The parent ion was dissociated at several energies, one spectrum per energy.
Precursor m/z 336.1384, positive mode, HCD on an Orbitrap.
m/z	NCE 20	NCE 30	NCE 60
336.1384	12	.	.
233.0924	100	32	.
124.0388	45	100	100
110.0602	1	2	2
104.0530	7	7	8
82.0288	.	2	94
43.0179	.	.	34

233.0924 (C12H13N2O3+) is most intense at low collision energy but is overtaken by 124.0388 (C6H6NO2+) at high collision energy.
{"adduct": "[M+H]+", "fragments": "233.0924 C12H13N2O3+; 124.0388 C6H6NO2+; 82.0288 C4H4NO+; 43.0179 C2H3O+", "formula": "C16H21N3O3S", "smiles": "Cc1noc(C)c1C(=O)NCC(c1ccoc1)N1CCSCC1"}
